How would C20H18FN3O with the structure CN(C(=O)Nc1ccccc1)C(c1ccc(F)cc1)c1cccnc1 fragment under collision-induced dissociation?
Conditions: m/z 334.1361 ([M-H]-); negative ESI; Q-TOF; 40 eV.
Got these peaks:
78.036:100 92.052:3 95.031:65[C6H4F-] 116.051:39[C8H6N-] 117.045:23[C7H5N2-] 119.061:24[C7H7N2-] 120.026:22 134.041:26[C8H5FN-] 136.057:79[C8H7FN-] 186.072:9[C12H9FN-]
Ion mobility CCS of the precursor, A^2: 183.9
